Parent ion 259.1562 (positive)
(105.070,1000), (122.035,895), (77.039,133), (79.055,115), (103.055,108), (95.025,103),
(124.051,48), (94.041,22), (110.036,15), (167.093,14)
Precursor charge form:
[M+H]+
Exact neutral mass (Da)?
258.1481
MolecularFormula:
C14H18N4O
What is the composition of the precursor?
C14H19N4O+
MS2 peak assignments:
124.051 C5H6N3O+, 122.035 C5H4N3O+, 105.070 C8H9+, 103.055 C8H7+, 95.025 C4H3N2O+, 79.055 C6H7+, 77.039 C6H5+
Interpret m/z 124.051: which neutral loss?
C9H13N
Structure, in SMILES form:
Cc1ccccc1CNc1[nH]ncc1C(=O)N(C)C
MS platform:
Bruker timsTOF Pro 2
Which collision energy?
40 eV
Collision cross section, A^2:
161.9
